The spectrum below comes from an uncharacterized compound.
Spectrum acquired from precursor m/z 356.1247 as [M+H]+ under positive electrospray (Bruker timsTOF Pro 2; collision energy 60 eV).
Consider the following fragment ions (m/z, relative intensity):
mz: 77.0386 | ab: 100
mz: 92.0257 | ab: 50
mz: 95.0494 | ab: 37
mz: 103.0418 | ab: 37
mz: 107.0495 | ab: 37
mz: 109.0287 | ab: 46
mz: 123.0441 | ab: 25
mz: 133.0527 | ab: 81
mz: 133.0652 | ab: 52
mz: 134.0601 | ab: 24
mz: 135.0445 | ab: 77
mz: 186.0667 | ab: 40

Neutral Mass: 355.1168
Diagnostic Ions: 77.0386 = phenyl
Formula: C18H17N3O5
Smiles: COc1ccc(OCC(=O)Nc2nonc2-c2ccc(OC)cc2)cc1
